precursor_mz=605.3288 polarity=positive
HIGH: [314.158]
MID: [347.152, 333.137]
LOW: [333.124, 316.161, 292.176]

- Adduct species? [2M+Na]+
- Composition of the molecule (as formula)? C14H21N5O2
- Instrument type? Bruker timsTOF Pro 2
- Energy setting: 20 eV
- CCS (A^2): 247.8
